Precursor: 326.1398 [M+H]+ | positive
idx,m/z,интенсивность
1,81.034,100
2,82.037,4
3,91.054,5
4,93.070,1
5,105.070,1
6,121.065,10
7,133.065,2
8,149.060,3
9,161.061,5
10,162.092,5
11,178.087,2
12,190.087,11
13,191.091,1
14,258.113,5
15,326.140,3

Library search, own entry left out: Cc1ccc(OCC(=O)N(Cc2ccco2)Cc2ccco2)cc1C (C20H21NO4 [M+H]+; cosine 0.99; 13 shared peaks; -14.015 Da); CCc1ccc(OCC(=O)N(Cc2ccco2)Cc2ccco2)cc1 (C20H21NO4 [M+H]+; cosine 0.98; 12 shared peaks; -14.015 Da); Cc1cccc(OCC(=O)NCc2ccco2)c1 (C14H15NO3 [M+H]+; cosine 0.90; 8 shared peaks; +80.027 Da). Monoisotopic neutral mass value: 325.1314. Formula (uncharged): C19H19NO4. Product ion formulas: 258.113 C15H16NO3+; 190.087 C11H12NO2+; 161.061 C10H9O2+; 121.065 C8H9O+; 81.034 C5H5O+. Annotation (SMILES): Cc1ccc(OCC(=O)N(Cc2ccco2)Cc2ccco2)cc1. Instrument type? Bruker timsTOF Pro 2. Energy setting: stepped 20/40/60 eV. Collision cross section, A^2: 178.6.
